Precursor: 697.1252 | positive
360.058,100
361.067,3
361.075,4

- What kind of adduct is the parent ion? [2M+Na]+
- Monoisotopic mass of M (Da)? 337.0697
- Deduce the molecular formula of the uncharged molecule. C15H13F2N3O2S
- MS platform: Bruker timsTOF Pro 2
- CE: 20 eV
- CCS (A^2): 243.3
